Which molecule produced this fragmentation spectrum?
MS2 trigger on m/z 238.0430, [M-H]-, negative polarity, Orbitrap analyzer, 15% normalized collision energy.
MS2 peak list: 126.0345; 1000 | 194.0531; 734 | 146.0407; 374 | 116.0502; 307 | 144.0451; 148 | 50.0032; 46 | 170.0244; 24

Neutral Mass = 239.0506
Precursor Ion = C10H6F2N3O2-
Fragments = 194.0531 C9H6F2N3-
Neutral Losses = CO2 (carbon dioxide) to 194.0531
Formula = C10H7F2N3O2
Rdbe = 8
Groups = carboxylic acid; benzene ring
Smiles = O=C(O)c1nnn(-c2ccccc2)c1C(F)F
